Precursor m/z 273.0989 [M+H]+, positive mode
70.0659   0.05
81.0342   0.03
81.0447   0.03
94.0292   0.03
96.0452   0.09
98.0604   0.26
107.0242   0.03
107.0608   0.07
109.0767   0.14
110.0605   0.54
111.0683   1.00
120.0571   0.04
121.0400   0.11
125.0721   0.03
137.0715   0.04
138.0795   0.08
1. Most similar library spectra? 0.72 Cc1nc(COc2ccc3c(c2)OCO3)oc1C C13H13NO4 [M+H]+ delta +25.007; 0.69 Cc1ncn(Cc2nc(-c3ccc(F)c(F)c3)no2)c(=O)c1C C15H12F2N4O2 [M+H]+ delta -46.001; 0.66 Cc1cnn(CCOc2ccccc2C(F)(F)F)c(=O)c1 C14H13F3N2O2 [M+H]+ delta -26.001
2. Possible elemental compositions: C10H21FO3S2 (0.0 ppm), C8H15F3N4OS (-0.9 ppm), C13H12N4O3 (+2.5 ppm), C11H9FN8 (-6.6 ppm), C8H18FN2O5P (-7.8 ppm); 30 CHNOPSFCl formulas within 10 ppm
3. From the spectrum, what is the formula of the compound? C13H12N4O3
4. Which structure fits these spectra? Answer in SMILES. Cc1ncn(Cc2nc(-c3ccco3)no2)c(=O)c1C
5. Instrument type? Bruker timsTOF Pro 2
6. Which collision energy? 40 eV
7. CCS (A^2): 165.9
